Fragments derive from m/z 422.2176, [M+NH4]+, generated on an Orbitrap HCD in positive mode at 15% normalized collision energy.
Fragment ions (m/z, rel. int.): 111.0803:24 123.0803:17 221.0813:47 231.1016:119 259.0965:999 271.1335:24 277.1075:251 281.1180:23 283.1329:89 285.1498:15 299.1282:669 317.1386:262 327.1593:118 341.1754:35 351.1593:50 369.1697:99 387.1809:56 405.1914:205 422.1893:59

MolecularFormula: C22H28O7. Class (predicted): Furofurans. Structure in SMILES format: CC12C(OC(C=CC=CC=Cc3oc(=O)cc(OC)c3C)C1O)OC(C)C2(C)O. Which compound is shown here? Asteltoxin C.
